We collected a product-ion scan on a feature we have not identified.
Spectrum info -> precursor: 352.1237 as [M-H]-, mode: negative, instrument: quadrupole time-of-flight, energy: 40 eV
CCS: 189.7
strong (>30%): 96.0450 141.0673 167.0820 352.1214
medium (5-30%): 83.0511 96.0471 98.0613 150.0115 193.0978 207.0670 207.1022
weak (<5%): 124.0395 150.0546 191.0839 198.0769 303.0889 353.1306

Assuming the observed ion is [M-H]-, M is 352.1237 + 1.0073 = 353.1310 Da.
Even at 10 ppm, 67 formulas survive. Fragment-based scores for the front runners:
C17H21ClFN3O2 +1.0 ppm, 98%
C16H21FN3O3P +1.5 ppm, 98%
C13H22F2N3O4P -1.8 ppm, 99%
C9H18F2N9O2P +5.8 ppm, 99%
On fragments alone C17H21ClFN3O2 and C13H22F2N3O4P are a draw. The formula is C17H21ClFN3O2 (+1.0 ppm, RDBE 8).
So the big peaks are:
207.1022 C10H13N3O2-, loss of C7H7ClF
167.0820 C8H11N2O2-, loss of C9H9ClFN
150.0115 C8H5ClN-, loss of C9H15FN2O2
141.0673 C6H9N2O2-, loss of C11H11ClFN
98.0613 C5H8NO-, loss of C12H12ClFN2O
96.0450 C5H6NO-, loss of C12H14ClFN2O
83.0511 C5H7O-, loss of C12H13ClFN3O
Pretty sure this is O=C1CCCC(C(=O)NC2CCN(Cc3ccc(Cl)cc3F)C2)N1 - formula checks out as C17H21ClFN3O2.
